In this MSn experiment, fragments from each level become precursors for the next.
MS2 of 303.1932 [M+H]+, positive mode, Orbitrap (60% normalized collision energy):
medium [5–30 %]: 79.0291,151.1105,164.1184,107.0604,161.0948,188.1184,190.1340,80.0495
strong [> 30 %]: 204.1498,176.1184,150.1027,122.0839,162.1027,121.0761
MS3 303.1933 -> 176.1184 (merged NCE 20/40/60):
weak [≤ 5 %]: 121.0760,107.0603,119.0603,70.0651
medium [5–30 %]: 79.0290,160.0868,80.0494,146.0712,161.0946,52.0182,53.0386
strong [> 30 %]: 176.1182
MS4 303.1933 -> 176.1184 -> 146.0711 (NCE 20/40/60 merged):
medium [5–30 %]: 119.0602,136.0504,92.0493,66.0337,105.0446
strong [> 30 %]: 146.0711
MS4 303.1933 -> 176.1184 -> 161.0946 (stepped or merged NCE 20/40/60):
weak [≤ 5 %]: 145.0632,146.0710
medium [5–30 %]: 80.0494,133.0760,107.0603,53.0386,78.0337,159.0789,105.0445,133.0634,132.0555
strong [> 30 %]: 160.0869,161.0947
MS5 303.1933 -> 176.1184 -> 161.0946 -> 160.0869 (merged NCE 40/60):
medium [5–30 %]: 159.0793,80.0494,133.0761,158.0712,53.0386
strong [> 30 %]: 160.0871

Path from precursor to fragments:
C15H23N6O+ -(C5H9N3O)-> C10H14N3+ -(C2H6)-> C8H8N3+
C15H23N6O+ -(C5H9N3O)-> C10H14N3+ -(CH3)-> C9H11N3+ -(H)-> C9H10N3+
Q: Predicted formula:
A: C15H22N6O
Q: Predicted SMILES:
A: C1(n2cc(CO)nn2)CCCN(c2ccnc(C(C)C)n2)C1
Q: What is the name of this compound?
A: (1-{1-[2-(propan-2-yl)pyrimidin-4-yl]piperidin-3-yl}-1H-1,2,3-triazol-4-yl)methanol
